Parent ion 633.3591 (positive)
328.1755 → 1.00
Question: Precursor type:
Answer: [2M+Na]+
Question: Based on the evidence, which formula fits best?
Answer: C15H23N5O2
Question: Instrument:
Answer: Bruker timsTOF Pro 2
Question: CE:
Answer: 20/40/60 eV combined
Question: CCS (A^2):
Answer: 267.1
